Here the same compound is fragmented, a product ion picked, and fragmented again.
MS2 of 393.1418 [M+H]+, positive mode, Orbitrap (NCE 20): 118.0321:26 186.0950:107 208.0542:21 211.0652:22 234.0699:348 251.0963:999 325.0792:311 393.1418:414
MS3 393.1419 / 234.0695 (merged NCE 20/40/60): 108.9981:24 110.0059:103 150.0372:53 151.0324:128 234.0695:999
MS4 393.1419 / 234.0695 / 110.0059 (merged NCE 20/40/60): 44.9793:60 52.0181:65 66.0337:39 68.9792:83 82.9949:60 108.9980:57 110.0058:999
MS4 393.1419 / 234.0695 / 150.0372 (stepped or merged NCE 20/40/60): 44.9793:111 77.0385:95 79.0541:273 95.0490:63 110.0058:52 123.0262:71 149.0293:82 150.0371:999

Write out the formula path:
C18H25N4O2S2+, minus C7H13NOS gives C11H12N3OS+, minus C6H8N2O gives C5H4NS+
{"formula": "C18H24N4O2S2", "smiles": "C(=O)(CSC1CCCC1)NCCn1nc(-c2cccs2)n(C2CC2)c1=O"}
